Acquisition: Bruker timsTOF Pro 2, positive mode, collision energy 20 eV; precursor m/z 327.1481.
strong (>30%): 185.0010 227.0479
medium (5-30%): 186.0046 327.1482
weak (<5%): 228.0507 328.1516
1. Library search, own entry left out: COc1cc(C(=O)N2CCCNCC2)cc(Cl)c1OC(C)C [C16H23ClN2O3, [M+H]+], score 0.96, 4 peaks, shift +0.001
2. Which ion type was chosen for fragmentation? [M+H]+
3. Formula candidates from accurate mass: C16H23ClN2O3 (+3.4 ppm), C16H23ClF4 (-5.0 ppm), C9H20ClFN8O2 (+8.1 ppm); 45 CHNOPSFCl formulas within 10 ppm
4. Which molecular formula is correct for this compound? C16H23ClN2O3
5. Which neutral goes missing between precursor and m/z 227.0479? C5H12N2
6. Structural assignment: COc1cc(C(=O)N2CCNC(C)C2)cc(Cl)c1OC(C)C
7. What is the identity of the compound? 1-[3-chloro-5-methoxy-4-(propan-2-yloxy)benzoyl]-3-methylpiperazine
